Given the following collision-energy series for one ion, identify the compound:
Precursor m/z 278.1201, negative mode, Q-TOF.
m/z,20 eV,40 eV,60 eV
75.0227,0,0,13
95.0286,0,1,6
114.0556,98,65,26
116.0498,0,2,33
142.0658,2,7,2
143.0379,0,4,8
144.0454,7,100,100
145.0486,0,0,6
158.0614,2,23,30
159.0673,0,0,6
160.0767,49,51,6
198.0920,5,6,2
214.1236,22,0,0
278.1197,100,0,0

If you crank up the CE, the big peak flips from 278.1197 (C15H17FNO3-) to 144.0454 (C9H6NO-).
adduct	[M-H]-
fragments	214.1236 C14H16NO-; 160.0767 C10H10NO-; 158.0614 C10H8NO-; 144.0454 C9H6NO-; 114.0556 C5H8NO2-; 75.0227 C6H3-
formula	C15H18FNO3
smiles	CC(CC(=O)N1CCC(C(=O)O)C1)c1ccccc1F
